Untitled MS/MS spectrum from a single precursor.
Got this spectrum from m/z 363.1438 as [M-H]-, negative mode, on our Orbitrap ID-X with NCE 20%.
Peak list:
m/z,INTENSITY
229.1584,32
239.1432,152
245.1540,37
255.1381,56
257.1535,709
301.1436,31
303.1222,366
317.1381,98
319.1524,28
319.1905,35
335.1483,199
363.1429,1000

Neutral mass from [M-H]-: 363.1438 + 1.0073 = 364.1511 Da.
43 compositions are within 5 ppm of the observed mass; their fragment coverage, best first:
C19H24O7 -3.1 ppm, 98%
C10H26FN4O7P -3.4 ppm, 98%
C13H25N4O6P -0.3 ppm, 96%
C14H25ClN4O5 -0.7 ppm, 96%
Candidate C19H24O7 preferred (-3.1 ppm, RDBE 8); candidates such as C10H26FN4O7P achieve the same coverage only with more heteroatom kinds.
Explained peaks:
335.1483 C18H23O6-, loss of carbon monoxide (CO)
317.1381 C18H21O5-, loss of formic acid (or H2O + CO) (CH2O2)
303.1222 C17H19O5-, loss of C2H4O2
257.1535 C17H21O2-, loss of C2H2O5
255.1381 C17H19O2-, loss of C2H4O5
245.1540 C16H21O2-, loss of C3H2O5
239.1432 C17H19O-, loss of C2H4O6
Based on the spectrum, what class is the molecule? Prenol lipids / Diterpenoids
The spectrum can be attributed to Gibberellin A79, C19H24O7, C=C1CC23CC1CCC2C12OC(=O)C(C)(C(O)C(O)C1O)C2C3C(=O)O.
